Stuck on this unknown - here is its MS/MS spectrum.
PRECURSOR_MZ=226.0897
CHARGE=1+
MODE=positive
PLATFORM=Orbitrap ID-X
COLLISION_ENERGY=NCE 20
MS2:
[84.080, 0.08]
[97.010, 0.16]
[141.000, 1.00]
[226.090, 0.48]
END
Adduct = [M+H]+
Formula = C11H15NO2S
Smiles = O=C(O)c1ccc(CN2CCCCC2)s1
